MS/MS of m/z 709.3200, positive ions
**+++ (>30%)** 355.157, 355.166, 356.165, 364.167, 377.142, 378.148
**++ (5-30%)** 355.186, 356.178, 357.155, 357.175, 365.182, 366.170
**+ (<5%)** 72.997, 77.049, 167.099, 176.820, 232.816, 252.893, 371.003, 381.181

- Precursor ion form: [2M+H]+
- State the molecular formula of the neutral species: C16H26N4OS2
- What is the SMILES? CC(C)N(C(=O)CSc1nnc(NC2CC2)s1)C1CCCCC1
- Instrument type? Bruker timsTOF Pro 2
- CE: 20 eV
- CCS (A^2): 259.4
